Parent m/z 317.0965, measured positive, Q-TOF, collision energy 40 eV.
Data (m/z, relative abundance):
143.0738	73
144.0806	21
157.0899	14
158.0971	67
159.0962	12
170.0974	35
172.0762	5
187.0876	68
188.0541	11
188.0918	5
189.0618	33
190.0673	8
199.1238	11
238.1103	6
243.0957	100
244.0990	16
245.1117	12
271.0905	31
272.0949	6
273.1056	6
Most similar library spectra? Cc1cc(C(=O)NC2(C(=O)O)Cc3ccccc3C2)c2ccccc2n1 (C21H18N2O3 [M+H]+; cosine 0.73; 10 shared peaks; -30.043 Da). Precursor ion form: [M+H]+. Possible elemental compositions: C16H16N2O3S (+3.4 ppm), C8H21ClN6OS2 (-4.6 ppm), C10H21O9P (-9.8 ppm); 65 CHNOPSFCl formulas within 10 ppm. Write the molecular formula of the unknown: C16H16N2O3S. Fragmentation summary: 243.0957 C14H15N2S+; 187.0876 C11H11N2O+; 143.0738 C10H9N+. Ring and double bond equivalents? 10. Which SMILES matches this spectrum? Cc1cc(C(=O)NC2(C(=O)O)CCSC2)c2ccccc2n1.
